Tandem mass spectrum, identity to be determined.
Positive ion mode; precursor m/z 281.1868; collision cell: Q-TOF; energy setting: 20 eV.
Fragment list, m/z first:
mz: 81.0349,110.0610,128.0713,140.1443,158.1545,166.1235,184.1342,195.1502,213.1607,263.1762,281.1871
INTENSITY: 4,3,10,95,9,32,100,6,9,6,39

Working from [M+H]+: M = 281.1868 - 1.0073 = 280.1795 Da.
Within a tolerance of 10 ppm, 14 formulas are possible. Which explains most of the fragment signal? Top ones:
C8H24N8OS +0.5 ppm, 40%
C15H24N2O3 +3.0 ppm, 98%
C9H25N6O2P +6.6 ppm, 61%
Consensus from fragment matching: C15H24N2O3 (+3.0 ppm error, RDBE 5).
Fragment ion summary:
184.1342 C10H18NO2+, loss of C5H7NO
166.1235 C10H16NO+, loss of C5H9NO2
158.1545 C9H20NO+, loss of C6H5NO2
140.1443 C9H18N+, loss of C6H7NO3
128.0713 C6H10NO2+, loss of C9H15NO
Here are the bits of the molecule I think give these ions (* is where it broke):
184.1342 *C(=O)N1CCC(C(C)(C)C)C(O)C1
166.1235 *C(=O)N1CCC(C(C)(C)C)C(*)C1
158.1545 *N1CCC(C(C)(C)C)C(O)C1
140.1443 *C1CN(*)CCC1C(C)(C)C
Answer: 4-tert-butyl-N-[(furan-2-yl)methyl]-3-hydroxypiperidine-1-carboxamide; C15H24N2O3; CC(C)(C)C1CCN(C(=O)NCc2ccco2)CC1O
